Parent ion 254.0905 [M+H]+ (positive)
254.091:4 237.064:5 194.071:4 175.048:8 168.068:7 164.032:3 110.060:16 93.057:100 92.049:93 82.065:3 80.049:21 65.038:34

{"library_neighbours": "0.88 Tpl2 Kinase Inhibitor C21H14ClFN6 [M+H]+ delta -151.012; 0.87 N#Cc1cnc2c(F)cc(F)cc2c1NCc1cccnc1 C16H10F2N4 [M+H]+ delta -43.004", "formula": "C12H10F3N3", "fragments": "175.048 C7H6F3N2+; 168.068 C11H8N2+; 93.057 C6H7N+; 92.049 C6H6N+; 80.049 C5H6N+", "smiles": "FC(F)(F)c1ccnc(NCc2cccnc2)c1", "instrument": "Orbitrap ID-X", "collision_energy": "NCE 60"}
